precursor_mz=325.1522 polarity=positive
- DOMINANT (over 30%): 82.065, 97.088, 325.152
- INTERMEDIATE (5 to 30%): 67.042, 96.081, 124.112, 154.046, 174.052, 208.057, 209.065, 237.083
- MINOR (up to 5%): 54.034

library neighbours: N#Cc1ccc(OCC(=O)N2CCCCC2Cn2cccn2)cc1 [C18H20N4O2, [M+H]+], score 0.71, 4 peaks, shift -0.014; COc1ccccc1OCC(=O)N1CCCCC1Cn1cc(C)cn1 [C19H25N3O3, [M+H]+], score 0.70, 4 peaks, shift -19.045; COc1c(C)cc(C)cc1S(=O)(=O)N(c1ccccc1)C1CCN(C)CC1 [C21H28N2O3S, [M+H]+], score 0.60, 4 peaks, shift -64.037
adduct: [M+H-H2O]+
candidate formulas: C17H21F3N2O2 (-0.1 ppm), C15H18N8O2 (+0.6 ppm), C7H19F5N8O2 (+1.1 ppm), C12H22ClF3N6 (+2.4 ppm), C15H26F3O3P (-4.9 ppm); 29 CHNOPSFCl formulas within 5 ppm
formula: C17H21F3N2O2
smiles: CC1(O)CCCN(C2CCN(c3ccccc3C(F)(F)F)C2=O)C1
name: 3-(3-hydroxy-3-methylpiperidin-1-yl)-1-[2-(trifluoromethyl)phenyl]pyrrolidin-2-one
instrument: Orbitrap ID-X, MSn scans merged into one pseudo-MS2
collision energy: stepped or merged NCE 20/40/45/60
